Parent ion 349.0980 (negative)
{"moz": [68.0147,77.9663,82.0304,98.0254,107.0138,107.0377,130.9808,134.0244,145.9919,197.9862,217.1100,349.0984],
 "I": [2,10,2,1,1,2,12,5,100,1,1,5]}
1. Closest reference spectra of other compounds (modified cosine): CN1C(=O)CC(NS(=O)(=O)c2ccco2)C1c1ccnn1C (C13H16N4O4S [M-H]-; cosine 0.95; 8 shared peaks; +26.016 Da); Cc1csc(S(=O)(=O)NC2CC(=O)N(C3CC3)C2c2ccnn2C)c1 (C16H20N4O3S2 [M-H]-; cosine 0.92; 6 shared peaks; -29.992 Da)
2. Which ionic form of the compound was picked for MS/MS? [M-H]-
3. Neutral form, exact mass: 350.1049
4. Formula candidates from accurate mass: C15H18N4O4S (+1.1 ppm), C8H21ClFN6O4P (+5.2 ppm), C14H21F2N2O2PS (+6.7 ppm), C17H16F2N2O4 (-7.2 ppm), C13H23ClF3O3P (+7.8 ppm); 103 CHNOPSFCl formulas within 10 ppm
5. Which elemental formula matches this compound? C15H18N4O4S
6. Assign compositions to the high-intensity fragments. 145.9919 C4H4NO3S-; 130.9808 C4H3O3S-; 77.9663 NO2S-
7. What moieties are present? lactam; sulfonamide; furan; pyrazole
8. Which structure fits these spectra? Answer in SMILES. Cn1nccc1C1C(NS(=O)(=O)c2ccco2)CC(=O)N1C1CC1
9. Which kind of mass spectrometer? Bruker timsTOF Pro 2
10. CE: 40 eV
11. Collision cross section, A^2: 177.1
